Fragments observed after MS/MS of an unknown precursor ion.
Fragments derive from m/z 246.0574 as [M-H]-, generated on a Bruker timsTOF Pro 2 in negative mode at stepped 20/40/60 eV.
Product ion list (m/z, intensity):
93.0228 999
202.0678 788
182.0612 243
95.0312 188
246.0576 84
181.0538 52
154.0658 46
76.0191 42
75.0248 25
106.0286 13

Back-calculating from [M-H]-, 246.0574 + 1.0073 yields a neutral mass of 247.0647 Da.
Mass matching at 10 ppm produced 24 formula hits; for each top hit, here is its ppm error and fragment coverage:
C13H10FNO3 +0.8 ppm, 100%
C10H11F2NO4 -3.8 ppm, 100%
C7H11FN5O2P +5.0 ppm, 100%
C6H7F2N7O2 +7.1 ppm, 100%
C7H12F3NO5 -8.4 ppm, 98%
Tie-break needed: C13H10FNO3 = C10H11F2NO4 on fragment coverage. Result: C13H10FNO3 (+0.8 ppm, RDBE 9).
Fragment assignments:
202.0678 C12H9FNO-, loss of carbon dioxide (CO2)
182.0612 C12H8NO-, loss of CHFO2
181.0538 C12H7NO-, loss of CH2FO2
154.0658 C11H8N-, loss of C2HFO3
95.0312 C6H4F-, loss of C7H5NO3
76.0191 C5H2N-, loss of C8H7FO3
Structural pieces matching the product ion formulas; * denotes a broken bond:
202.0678 *c1ccc(OCc2ccccc2F)nc1
182.0612 *c1ccc(OCc2ccccc2*)nc1
181.0538 *c1ccc(OCc2ccccc2*)nc1
95.0312 *c1ccccc1F
What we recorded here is 6-[(2-fluorophenyl)methoxy]pyridine-3-carboxylic acid, with formula C13H10FNO3 and SMILES O=C(O)c1ccc(OCc2ccccc2F)nc1.
